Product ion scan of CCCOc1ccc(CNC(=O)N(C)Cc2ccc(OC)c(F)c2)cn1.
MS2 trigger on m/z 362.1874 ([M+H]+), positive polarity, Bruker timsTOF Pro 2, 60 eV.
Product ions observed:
Mz <- c(78.0337, 105.0335, 105.0450, 106.0292, 109.0515, 133.0401, 139.0559, 151.0508)
height <- c(0.08, 0.04, 0.18, 0.10, 0.09, 0.86, 0.37, 1.00)
assignment <- c("C5H4N+", "C7H5O+", "C6H5N2+", "C6H4NO+", "C6H7NO+", "C7H5N2O+", "C8H8FO+", NA)
CCS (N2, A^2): 180.3
